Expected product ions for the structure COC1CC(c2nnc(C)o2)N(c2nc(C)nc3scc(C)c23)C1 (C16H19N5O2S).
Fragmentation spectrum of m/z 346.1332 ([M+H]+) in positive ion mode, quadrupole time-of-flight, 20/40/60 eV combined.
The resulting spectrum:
(163.033; 19) C8H7N2S+
(192.060; 19) C9H10N3S+
(204.060; 21) C10H10N3S+
(206.039; 12)
(230.076; 32) C12H12N3S+
(236.086; 13) C11H14N3OS+
(262.102; 41) C13H16N3OS+
(346.135; 100) C16H20N5O2S+
Collision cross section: 179.7
